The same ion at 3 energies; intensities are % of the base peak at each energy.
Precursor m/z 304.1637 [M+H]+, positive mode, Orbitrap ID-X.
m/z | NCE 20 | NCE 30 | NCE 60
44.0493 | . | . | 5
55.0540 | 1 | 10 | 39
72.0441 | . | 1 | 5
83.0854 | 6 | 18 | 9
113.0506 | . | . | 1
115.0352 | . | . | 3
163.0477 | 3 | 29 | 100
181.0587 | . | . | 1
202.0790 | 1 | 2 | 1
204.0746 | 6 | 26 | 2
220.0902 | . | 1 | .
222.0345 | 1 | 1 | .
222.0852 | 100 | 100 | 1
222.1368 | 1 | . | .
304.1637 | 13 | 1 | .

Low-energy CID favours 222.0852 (C8H11F3N3O+), whereas high-energy CID favours 163.0477 (C6H6F3N2+).
Peak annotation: 222.0852 C8H11F3N3O+, 204.0746 C8H9F3N3+, 163.0477 C6H6F3N2+, 83.0854 C6H11+, 55.0540 C4H7+. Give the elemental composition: C14H20F3N3O. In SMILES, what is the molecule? n1c(C(F)(F)F)cc(C)n1CC(=O)N(C)C1CCCCC1.
